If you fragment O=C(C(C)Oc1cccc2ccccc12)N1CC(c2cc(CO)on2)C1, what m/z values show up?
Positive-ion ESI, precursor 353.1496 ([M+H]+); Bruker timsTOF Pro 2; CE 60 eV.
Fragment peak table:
high (> 30 %): [126.056 128.063]
mid (5–30 %): [68.050 80.050 82.065 94.029 95.061 96.045 108.045 115.055 143.086 152.063 153.070 171.081]
low (≤ 5 %): [84.045 106.066 141.070 144.057 151.055 155.082]
CCS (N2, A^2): 188.5
